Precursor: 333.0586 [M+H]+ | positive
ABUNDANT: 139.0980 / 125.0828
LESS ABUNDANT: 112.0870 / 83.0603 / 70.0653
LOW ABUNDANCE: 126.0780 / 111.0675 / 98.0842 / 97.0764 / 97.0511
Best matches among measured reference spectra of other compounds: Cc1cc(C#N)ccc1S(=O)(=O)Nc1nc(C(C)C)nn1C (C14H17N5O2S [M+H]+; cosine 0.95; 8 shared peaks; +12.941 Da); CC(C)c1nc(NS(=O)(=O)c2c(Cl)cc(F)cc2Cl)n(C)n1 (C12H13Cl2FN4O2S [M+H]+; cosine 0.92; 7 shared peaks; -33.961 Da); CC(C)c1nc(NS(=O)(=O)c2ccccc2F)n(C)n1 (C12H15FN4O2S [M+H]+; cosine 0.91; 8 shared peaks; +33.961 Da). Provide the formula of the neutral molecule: C12H14ClFN4O2S. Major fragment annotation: 139.0980 C6H11N4+, 112.0870 C5H10N3+. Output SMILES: CC(C)c1nc(NS(=O)(=O)c2cc(F)ccc2Cl)n(C)n1. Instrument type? Bruker timsTOF Pro 2. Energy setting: 60 eV. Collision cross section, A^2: 168.6.
